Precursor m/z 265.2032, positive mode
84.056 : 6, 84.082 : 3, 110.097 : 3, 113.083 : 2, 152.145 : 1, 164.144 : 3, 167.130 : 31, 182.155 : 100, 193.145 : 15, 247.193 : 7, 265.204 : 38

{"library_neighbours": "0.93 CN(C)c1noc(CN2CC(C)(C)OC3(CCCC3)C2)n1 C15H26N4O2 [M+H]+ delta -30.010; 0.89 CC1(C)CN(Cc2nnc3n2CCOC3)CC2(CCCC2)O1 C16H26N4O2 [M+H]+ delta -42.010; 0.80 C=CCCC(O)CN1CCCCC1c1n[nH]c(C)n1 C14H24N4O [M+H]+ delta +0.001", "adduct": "[M+H]+", "formula": "C14H24N4O", "fragments": "247.193 C14H23N4+; 193.145 C10H17N4+; 182.155 C11H20NO+; 167.130 C8H15N4+; 84.056 C3H6N3+", "groups": "tertiary amine, morpholine", "smiles": "CC1(C)CN(Cc2ncnn2C)CC2(CCCC2)O1", "instrument": "Bruker timsTOF Pro 2", "collision_energy": "20 eV"}
